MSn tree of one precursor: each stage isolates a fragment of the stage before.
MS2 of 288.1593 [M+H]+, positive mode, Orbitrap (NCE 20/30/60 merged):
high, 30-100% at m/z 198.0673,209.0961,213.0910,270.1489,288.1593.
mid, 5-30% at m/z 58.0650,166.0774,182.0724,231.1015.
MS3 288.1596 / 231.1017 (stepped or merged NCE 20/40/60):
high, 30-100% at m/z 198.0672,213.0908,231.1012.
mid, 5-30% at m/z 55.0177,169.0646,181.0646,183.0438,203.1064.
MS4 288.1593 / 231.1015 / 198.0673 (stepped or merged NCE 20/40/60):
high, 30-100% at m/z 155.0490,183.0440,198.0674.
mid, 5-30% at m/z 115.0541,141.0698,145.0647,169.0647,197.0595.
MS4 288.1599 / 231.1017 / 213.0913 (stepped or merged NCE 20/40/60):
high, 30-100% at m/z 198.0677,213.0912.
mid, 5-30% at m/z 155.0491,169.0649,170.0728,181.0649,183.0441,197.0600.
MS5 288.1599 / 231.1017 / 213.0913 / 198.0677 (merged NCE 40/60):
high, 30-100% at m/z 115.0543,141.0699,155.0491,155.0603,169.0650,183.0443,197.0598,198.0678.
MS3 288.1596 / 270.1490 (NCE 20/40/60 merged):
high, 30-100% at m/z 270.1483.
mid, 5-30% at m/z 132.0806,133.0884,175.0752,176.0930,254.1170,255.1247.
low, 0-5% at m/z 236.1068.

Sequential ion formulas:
C17H22NO3+, minus C3H7N gives C14H15O3+, minus CH5O gives C13H10O2+
C17H22NO3+, minus C3H7N gives C14H15O3+, minus H2O gives C14H13O2+, minus CH3 gives C13H10O2+
C17H22NO3+, minus H2O gives C17H20NO2+
{"formula": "C17H21NO3", "class": "Alkaloids and derivatives > Amaryllidaceae alkaloids > Galanthamine-type amaryllidaceae alkaloids", "smiles": "c12c3ccc(OC)c1OC1CC(O)C=CC21CCN(C)C3", "name": "Epigalantamine"}
